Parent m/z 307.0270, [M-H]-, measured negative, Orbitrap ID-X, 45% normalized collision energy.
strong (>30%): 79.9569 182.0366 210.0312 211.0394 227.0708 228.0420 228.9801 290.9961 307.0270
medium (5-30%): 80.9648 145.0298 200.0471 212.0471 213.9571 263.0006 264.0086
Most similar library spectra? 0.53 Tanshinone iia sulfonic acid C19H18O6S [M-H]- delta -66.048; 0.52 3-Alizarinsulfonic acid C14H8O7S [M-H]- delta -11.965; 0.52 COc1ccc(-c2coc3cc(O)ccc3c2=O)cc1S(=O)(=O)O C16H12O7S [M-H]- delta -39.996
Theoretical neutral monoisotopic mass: 308.0355
Molecular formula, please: C14H12O6S
Determine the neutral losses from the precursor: O3S (sulfur trioxide) to 227.0708
Based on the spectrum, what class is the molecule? Benzophenones
In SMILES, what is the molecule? c1ccccc1C(=O)c1cc(S(=O)(=O)O)c(OC)cc1O
Can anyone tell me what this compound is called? Sulisobenzone
